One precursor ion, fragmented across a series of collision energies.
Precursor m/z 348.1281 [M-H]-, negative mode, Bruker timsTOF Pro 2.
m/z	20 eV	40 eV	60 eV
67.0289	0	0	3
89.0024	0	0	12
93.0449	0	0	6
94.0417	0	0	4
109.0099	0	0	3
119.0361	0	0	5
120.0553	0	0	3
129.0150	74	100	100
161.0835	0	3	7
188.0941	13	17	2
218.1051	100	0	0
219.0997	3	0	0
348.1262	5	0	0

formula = C16H17F2N5O2
smiles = CCc1cc(NCC(O)COc2ccc(F)c(F)c2)n2ncnc2n1
name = 1-(3,4-difluorophenoxy)-3-({5-ethyl-[1,2,4]triazolo[1,5-a]pyrimidin-7-yl}amino)propan-2-ol
